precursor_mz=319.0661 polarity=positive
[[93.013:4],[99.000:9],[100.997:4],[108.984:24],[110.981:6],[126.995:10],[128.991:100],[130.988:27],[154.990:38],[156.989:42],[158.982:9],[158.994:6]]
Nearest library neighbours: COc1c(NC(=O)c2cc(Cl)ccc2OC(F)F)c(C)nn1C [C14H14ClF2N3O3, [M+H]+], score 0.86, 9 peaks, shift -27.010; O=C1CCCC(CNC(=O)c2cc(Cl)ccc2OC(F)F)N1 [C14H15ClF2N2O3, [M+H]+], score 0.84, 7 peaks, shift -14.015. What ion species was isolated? [M+H]+. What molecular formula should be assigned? C13H13ClF2N2O3. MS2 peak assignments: 154.990 C7H4ClO2+, 128.991 C6H3ClF+, 108.984 C6H2Cl+. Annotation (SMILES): O=C1CCC(NC(=O)c2cc(Cl)ccc2OC(F)F)CN1. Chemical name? 5-chloro-2-(difluoromethoxy)-N-(6-oxopiperidin-3-yl)benzamide. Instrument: Bruker timsTOF Pro 2. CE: 60 eV. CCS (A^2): 169.9.
